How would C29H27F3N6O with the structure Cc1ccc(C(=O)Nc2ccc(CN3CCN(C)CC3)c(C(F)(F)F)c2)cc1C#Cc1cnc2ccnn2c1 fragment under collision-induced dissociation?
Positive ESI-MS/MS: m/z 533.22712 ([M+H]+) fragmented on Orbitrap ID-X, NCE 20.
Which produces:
peak	m/z	rel_int
1	101.10709	1000
2	260.08227	299
3	533.22846	87
4	433.12875	81
5	99.09151	81
